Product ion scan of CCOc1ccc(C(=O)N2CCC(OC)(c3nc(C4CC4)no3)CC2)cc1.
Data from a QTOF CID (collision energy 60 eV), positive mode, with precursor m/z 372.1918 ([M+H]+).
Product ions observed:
1) 121.0289  1000 C7H5O2+
2) 93.0337  321 C6H5O+
3) 149.0602  78 C9H9O2+
4) 65.0388  43 C5H5+
Ion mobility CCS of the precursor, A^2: 198.8
